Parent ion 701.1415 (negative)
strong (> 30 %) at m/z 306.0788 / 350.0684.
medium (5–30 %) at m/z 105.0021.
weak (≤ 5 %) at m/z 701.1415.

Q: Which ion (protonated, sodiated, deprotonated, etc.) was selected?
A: [2M-H]-
Q: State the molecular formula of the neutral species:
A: C14H16F3NO4S
Q: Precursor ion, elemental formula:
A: C28H31F6N2O8S2-
Q: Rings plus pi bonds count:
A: 6
Q: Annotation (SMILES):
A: C(C(=O)O)S(=O)(=O)CCN1CCc2ccc(C(F)(F)F)cc2C1
Q: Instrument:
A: Bruker timsTOF Pro 2
Q: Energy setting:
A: 20 eV
Q: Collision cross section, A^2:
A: 243.5
